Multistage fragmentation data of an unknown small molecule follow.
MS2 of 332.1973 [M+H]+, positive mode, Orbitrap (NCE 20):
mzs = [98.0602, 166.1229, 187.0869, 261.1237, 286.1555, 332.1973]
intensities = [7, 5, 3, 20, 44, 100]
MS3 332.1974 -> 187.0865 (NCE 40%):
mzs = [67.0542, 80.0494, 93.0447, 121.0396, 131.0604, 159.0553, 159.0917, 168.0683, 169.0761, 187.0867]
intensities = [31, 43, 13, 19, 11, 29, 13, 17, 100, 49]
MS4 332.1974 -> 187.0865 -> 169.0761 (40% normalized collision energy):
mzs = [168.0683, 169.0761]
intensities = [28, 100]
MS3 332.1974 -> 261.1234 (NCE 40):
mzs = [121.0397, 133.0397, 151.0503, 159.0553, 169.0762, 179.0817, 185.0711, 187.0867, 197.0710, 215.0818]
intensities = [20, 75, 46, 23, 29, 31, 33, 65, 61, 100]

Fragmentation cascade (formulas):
C18H26N3O3+ -(C7H15NO2)-> C11H11N2O+ -(H2O)-> C11H9N2+
C18H26N3O3+ -(C4H9N)-> C14H17N2O3+
Molecular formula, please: C18H25N3O3. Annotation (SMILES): CCOC(=O)c1cccnc1N1CCC(C(=O)N2CCCC2)CC1.
